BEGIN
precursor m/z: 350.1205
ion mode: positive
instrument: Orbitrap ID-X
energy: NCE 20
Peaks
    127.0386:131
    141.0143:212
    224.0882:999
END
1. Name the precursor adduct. [M+H]+
2. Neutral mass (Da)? 349.1126
3. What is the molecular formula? C18H17F2NO4
4. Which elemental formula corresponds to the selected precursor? C18H18F2NO4+
5. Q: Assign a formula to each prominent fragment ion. 224.0882 C12H12F2NO+; 141.0143 C7H3F2O+; 127.0386 C6H7O3+
6. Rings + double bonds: 10
7. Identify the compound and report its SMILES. N1(C(=O)c2c(F)cccc2F)CCC(Oc2cc(C)oc(=O)c2)CC1
